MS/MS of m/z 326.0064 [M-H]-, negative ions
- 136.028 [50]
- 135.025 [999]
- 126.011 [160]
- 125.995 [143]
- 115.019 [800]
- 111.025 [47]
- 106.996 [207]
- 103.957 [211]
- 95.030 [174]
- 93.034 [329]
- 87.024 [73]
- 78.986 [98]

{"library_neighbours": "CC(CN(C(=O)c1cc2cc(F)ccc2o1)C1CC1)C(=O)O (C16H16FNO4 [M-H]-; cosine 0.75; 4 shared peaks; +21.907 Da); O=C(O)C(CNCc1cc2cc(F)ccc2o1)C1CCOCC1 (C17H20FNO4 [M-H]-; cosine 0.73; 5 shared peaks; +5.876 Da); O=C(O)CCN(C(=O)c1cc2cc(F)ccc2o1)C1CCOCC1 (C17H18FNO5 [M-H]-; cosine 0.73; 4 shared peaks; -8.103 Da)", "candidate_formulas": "C6H13Cl2F2N5O2S (+0.5 ppm), C15H6F5NS (-1.3 ppm), C14H11ClFNO3S (+1.4 ppm), C9H14ClN3O4S2 (+6.9 ppm); 97 CHNOPSFCl formulas within 10 ppm", "formula": "C14H11ClFNO3S", "rdbe": "9", "smiles": "O=C(CS(=O)(=O)c1ccccc1F)Nc1cccc(Cl)c1", "instrument": "Bruker timsTOF Pro 2", "collision_energy": "60 eV", "ccs": "169.7"}
